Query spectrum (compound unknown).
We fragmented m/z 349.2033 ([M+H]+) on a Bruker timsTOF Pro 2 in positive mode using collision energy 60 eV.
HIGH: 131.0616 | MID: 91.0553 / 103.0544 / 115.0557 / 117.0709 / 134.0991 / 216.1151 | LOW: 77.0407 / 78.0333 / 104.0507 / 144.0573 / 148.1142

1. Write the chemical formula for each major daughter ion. 216.1151 C12H14N3O+, 134.0991 C9H12N+, 131.0616 C8H7N2+, 117.0709 C9H9+, 115.0557 C9H7+, 103.0544 C8H7+, 91.0553 C7H7+, 78.0333 C5H4N+
2. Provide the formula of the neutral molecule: C21H24N4O
3. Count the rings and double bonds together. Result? 12
4. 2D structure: CN1CCN(C(=O)Cc2ccc3cn[nH]c3c2)CC1Cc1ccccc1
